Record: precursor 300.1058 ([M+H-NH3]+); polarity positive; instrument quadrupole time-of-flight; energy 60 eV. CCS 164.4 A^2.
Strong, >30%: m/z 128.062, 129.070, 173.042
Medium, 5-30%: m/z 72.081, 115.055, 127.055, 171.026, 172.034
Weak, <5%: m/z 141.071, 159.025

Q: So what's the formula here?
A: C17H20N2O2S
Q: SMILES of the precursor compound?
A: CC(C)N(CC(N)=O)C(=O)CSc1ccc2ccccc2c1
